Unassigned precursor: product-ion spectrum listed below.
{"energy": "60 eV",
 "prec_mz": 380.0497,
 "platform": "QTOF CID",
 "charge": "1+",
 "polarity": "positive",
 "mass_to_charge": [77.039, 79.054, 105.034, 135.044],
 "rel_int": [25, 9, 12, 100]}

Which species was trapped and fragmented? [M+H]+. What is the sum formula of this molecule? C17H18BrNO4. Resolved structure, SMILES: O1COc2cc(CNCC(O)COc3ccc(Br)cc3)ccc21.
